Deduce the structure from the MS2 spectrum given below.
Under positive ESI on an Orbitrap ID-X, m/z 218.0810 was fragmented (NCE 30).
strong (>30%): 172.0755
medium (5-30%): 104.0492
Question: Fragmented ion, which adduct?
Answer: [M+H]+
Question: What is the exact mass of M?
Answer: 217.0739
Question: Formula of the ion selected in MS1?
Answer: C12H12NO3+
Question: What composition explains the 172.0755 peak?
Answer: C11H10NO+
Question: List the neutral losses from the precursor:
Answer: CH2O2 (formic acid (or H2O + CO)) to 172.0755
Question: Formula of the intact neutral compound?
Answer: C12H11NO3
Question: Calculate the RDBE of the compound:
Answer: 8
Question: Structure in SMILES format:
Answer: Cc1oc(-c2ccccc2)nc1CC(=O)O
